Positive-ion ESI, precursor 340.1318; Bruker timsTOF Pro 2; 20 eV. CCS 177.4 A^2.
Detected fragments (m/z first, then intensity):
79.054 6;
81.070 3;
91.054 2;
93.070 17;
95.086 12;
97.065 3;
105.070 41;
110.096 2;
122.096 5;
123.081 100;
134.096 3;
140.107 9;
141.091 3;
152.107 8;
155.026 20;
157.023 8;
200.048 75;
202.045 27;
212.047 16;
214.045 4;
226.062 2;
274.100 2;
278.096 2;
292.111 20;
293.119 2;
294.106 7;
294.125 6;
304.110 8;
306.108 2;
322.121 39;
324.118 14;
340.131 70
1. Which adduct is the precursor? [M+H]+
2. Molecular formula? C17H22ClNO4
3. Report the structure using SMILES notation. Cc1ccc(Cl)c(OCC(=O)NC2CC(O)C23CCOCC3)c1
